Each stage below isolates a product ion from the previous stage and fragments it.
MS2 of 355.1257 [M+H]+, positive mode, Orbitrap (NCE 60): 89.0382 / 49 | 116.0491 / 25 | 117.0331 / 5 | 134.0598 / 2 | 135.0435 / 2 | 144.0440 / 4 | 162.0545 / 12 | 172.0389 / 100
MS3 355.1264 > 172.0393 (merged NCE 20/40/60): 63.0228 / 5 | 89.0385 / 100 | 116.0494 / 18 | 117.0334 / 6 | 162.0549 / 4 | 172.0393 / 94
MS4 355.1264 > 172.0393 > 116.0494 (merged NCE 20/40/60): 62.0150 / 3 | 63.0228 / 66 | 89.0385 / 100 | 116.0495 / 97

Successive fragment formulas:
C17H18F3N2O3+ -(C7H12F3NO)-> C10H6NO2+ -(C2O2)-> C8H6N+
1. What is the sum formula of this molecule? C17H17F3N2O3
2. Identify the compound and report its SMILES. O=C(c1ccc(-c2cnco2)cc1)N1CCCC(O)(C(F)(F)F)CC1
